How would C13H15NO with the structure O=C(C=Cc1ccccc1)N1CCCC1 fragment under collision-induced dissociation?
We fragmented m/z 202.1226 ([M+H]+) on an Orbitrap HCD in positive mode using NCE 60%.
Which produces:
mz: 103.0539,131.0489,55.0540,72.0805,95.0488
I: 1.00,0.36,0.13,0.04,0.04
